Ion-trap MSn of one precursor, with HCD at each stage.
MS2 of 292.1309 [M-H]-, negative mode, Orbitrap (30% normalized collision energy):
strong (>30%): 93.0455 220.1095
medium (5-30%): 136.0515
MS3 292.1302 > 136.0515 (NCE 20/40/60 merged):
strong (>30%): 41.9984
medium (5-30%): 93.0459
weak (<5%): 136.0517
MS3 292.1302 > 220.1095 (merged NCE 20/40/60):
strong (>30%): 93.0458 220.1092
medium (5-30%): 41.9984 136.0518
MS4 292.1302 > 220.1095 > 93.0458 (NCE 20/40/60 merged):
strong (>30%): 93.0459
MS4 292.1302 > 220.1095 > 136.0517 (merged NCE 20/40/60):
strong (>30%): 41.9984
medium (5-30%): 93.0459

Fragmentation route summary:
C14H18N3O4- -(C8H12O3)-> C6H6N3O-
C14H18N3O4- -(C3H4O2)-> C11H14N3O2- -(C6H9NO2)-> C5H5N2-
C14H18N3O4- -(C3H4O2)-> C11H14N3O2- -(C5H8O)-> C6H6N3O-
What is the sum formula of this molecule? C14H19N3O4
Propose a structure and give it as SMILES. Cc1cc(C(=O)N(CCC(=O)O)CC2CCCO2)ncn1
